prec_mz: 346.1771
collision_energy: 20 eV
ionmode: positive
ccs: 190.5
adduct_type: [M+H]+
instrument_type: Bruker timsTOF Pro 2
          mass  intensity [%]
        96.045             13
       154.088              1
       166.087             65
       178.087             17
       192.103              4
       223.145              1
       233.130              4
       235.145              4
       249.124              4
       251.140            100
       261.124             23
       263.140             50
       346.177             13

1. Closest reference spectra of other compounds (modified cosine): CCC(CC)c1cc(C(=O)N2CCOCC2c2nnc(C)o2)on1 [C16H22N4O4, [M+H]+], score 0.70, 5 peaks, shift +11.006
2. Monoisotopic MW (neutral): 345.1689
3. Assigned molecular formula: C18H23N3O4
4. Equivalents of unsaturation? 9
5. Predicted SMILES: COc1cc(OC)cc(N2CCC(N(C)Cc3cnoc3C)C2=O)c1
6. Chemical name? 1-(3,5-dimethoxyphenyl)-3-{methyl[(5-methyl-1,2-oxazol-4-yl)methyl]amino}pyrrolidin-2-one
